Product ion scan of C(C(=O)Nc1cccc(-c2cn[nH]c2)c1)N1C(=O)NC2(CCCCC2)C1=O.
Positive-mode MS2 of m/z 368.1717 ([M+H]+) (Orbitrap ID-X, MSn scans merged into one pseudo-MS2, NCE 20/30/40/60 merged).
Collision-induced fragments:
(181.0971, 172)
(160.0868, 1000)
(153.1021, 642)
(133.0759, 376)
(110.0963, 256)
(106.0650, 206)
(81.0698, 244)
(65.0385, 147)
